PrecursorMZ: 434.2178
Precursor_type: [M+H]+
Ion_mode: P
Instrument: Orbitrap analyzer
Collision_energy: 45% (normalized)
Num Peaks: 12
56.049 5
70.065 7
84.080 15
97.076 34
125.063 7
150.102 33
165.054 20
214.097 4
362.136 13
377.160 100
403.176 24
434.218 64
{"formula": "C24H27N5O3", "fragments": "403.176 C23H23N4O3+; 377.160 C21H21N4O3+; 165.054 C9H9O3+; 150.102 C8H12N3+; 97.076 C5H9N2+", "groups": "amide, methoxy, tertiary amine, benzene ring, piperazine", "smiles": "c1c(OC)cc(OC)cc1C(=O)Nc1ccc(-c2ccc(N3CCN(C)CC3)nn2)cc1"}
